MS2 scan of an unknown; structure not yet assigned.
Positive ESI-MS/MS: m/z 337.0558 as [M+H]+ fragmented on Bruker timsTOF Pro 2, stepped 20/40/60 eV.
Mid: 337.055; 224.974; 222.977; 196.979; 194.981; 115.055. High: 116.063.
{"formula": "C15H17BrN2O2", "smiles": "NC(=O)C1CCN(C(=O)C2(c3cccc(Br)c3)CC2)C1", "name": "1-[1-(3-bromophenyl)cyclopropanecarbonyl]pyrrolidine-3-carboxamide"}
